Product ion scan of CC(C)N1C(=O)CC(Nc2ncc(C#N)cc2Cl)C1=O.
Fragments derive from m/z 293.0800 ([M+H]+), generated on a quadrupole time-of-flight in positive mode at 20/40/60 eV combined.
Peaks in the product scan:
80.0131: 14.5
98.0237: 29.8
136.9907: 30.6
140.0710: 11.8
153.0226: 7.5
154.0175: 16.0
164.0018: 16.9
180.0330: 100.0
206.0123: 21.4
265.0861: 12.4
293.0807: 10.5
CCS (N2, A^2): 169.0
